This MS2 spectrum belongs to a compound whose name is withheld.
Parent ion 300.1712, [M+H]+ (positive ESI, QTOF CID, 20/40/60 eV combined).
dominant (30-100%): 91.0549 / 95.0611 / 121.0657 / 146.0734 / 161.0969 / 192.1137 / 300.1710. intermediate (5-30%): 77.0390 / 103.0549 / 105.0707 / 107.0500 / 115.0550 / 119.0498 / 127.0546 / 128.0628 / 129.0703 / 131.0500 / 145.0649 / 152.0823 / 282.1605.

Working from [M+H]+: M = 300.1712 - 1.0073 = 299.1639 Da.
Formula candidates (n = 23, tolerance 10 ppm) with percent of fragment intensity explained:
C17H21N3O2 +1.8 ppm, 100%
C14H22FN3O3 -2.0 ppm, 88%
C12H22ClN7 +4.7 ppm, 90%
C10H18FN9O +7.0 ppm, 99%
C14H25N3O2S -9.4 ppm, 84%
Result: C17H21N3O2 (+1.8 ppm, RDBE 9). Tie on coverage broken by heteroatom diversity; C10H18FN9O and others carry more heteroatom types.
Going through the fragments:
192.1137 C10H14N3O+, loss of C7H8O
161.0969 C11H13O+, loss of C6H9N3O
146.0734 C8H8N3+, loss of C9H14O2
131.0500 C9H7O+, loss of C8H15N3O
121.0657 C8H9O+, loss of C9H13N3O
95.0611 C5H7N2+, loss of C12H15NO2
91.0549 C7H7+, loss of C10H15N3O2; benzyl/tropylium
Here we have 1-[2-(4-methoxyphenyl)pyrrolidin-1-yl]-2-(4-methyl-1H-pyrazol-1-yl)ethan-1-one, C17H21N3O2, whose SMILES is N1(C(=O)Cn2cc(C)cn2)CCCC1c1ccc(OC)cc1.
Note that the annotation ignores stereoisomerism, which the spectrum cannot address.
